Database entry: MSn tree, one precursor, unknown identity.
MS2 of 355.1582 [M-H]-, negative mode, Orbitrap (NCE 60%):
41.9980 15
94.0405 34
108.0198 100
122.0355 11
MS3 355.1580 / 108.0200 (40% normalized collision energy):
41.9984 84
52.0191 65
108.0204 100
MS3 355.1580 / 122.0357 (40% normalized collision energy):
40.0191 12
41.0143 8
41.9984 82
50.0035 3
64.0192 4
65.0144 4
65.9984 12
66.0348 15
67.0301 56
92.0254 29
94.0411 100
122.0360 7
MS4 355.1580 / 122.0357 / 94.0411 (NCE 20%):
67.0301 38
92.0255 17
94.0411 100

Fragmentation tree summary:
C16H21F2N4O3-, minus C12H19F2NO2 gives C4H2N3O-
C16H21F2N4O3-, minus C11H17F2NO2 gives C5H4N3O-, minus CO gives C4H4N3-
So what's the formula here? C16H22F2N4O3. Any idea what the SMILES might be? O=C(Nc1ccn(CC(=O)N2CCOCC2)n1)C1CCC(F)(F)CC1.
